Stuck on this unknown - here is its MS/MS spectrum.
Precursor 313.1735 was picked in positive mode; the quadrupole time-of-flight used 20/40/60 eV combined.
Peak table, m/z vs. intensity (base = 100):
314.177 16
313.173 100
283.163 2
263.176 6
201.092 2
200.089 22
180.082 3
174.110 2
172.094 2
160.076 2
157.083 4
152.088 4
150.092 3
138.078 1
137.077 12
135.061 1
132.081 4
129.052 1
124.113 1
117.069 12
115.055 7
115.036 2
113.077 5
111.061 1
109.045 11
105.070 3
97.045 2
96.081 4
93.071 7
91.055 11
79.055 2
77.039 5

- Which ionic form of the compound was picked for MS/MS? [M+H]+
- How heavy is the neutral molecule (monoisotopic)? 312.1649
- Formula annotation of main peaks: 263.176 C15H23N2O2+, 200.089 C10H12F2NO+, 117.069 C9H9+, 113.077 C7H10F+, 109.045 C7H6F+
- What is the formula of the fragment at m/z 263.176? C15H23N2O2+
- what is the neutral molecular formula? C16H22F2N2O2
- Notes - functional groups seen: urea; piperidine; pyrrolidine
- Give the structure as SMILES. FC1(F)CC12CC1CCC(C2)N1C(=O)NCC1C2COCC12
